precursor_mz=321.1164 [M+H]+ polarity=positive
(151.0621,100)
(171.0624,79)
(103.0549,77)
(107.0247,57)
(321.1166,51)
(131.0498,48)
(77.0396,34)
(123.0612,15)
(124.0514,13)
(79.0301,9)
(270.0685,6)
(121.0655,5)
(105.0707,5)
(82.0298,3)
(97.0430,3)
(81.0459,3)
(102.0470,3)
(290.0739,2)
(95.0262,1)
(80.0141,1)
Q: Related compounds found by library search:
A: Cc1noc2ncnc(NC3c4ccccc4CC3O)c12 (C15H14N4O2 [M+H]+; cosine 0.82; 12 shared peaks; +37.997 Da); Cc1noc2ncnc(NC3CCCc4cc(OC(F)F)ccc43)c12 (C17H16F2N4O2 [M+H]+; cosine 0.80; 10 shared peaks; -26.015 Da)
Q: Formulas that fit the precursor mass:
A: C8H14F2N10S (-0.1 ppm), C15H14F2N4O2 (+2.0 ppm), C14H19ClF2N2O2 (-3.7 ppm), C10H20F3N2O4P (-6.7 ppm), C13H13F5N4 (+9.6 ppm); 61 CHNOPSFCl formulas within 10 ppm
Q: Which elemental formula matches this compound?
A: C15H14F2N4O2
Q: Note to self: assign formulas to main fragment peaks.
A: 270.0685 C14H9FN3O2+, 171.0624 C9H9F2O+, 97.0430 C6H6F+
Q: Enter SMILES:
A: Cc1noc2ncnc(NC(C)c3ccccc3OC(F)F)c12
Q: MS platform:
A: Bruker timsTOF Pro 2
Q: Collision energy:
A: 20/40/60 eV combined
Q: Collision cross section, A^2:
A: 168.4
